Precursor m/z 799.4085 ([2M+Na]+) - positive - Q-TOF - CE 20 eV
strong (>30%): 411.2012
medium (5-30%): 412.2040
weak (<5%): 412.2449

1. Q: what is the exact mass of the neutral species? 388.2111
2. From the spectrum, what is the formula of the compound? C20H28N4O4
